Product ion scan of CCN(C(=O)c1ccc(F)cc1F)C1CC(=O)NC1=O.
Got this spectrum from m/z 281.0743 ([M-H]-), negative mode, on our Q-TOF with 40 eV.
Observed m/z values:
mz 93.014 intens 303, mz 96.013 intens 25, mz 113.021 intens 999, mz 123.056 intens 227, mz 162.034 intens 33, mz 170.022 intens 22, mz 184.057 intens 20, mz 203.060 intens 21, mz 207.058 intens 22, mz 281.073 intens 26
Collision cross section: 160.8
